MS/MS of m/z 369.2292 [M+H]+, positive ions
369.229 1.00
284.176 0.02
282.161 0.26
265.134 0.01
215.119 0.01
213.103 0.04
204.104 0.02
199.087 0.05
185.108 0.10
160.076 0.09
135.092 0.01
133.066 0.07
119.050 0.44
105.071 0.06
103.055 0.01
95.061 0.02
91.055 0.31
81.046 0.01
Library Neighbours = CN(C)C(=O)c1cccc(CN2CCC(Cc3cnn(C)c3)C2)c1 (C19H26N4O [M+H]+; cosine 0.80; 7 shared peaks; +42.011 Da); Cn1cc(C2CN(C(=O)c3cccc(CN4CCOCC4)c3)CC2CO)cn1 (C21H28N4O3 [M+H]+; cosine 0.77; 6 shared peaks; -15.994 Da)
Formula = C21H28N4O2
Fragments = 282.161 C17H20N3O+; 185.108 C12H13N2+; 160.076 C10H10NO+; 119.050 C8H7O+; 91.055 C7H7+
Neutral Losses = C4H9NO (morpholine) to 282.161
Rdbe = 10
Name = 4-[(3-{3-[(1-methyl-1H-pyrazol-4-yl)methyl]pyrrolidine-1-carbonyl}phenyl)methyl]morpholine
Smiles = Cn1cc(CC2CCN(C(=O)c3cccc(CN4CCOCC4)c3)C2)cn1
Instrument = Bruker timsTOF Pro 2
Collision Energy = stepped 20/40/60 eV
Ccs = 181.0
